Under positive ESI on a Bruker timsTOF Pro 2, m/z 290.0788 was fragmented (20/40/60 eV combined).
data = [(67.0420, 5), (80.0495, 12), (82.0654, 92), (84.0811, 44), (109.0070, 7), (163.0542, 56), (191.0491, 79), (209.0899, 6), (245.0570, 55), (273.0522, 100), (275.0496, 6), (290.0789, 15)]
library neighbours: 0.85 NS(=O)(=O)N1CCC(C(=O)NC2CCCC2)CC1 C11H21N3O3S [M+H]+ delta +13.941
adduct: [M+H]+
candidate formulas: C8H14F3N3O3S (+2.5 ppm), C13H11N3O5 (+5.7 ppm), C11H13F2N3O2S (+6.5 ppm), C16H13F2NS (-7.4 ppm), C8H12ClN7O3 (+8.7 ppm); 43 CHNOPSFCl formulas within 10 ppm
formula: C8H14F3N3O3S
diagnostic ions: 84.0811 = tetrahydropyridinium (piperidine type)
smiles: NS(=O)(=O)N1CCC(C(=O)NCC(F)(F)F)CC1
